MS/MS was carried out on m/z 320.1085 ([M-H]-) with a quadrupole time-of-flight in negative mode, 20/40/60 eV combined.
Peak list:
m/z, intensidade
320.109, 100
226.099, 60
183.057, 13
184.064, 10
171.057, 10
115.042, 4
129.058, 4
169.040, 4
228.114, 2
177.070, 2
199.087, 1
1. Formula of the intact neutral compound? C15H19N3O3S
2. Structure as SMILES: CCS(=O)(=O)N1CCN(C(=O)c2ccc3[nH]ccc3c2)CC1
